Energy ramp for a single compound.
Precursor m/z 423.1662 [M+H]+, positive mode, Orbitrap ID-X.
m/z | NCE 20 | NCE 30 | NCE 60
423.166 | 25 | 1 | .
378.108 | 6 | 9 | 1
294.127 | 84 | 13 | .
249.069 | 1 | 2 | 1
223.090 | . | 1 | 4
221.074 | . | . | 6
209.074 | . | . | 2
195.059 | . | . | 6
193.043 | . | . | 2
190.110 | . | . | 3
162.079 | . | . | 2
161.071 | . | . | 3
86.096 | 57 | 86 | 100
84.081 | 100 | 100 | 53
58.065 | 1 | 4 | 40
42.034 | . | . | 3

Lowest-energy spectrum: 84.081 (C5H10N+) on top. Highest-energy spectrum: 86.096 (C5H12N+) on top.
- Identify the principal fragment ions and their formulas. 294.127 C14H20N3O2S+; 86.096 C5H12N+; 84.081 C5H10N+; 58.065 C3H8N+
- Formula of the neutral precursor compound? C20H24F2N4O2S
- Identify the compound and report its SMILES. CN(C)CCCn1c2c(c(SCC(=O)Nc3ccc(F)cc3F)nc1=O)CCC2
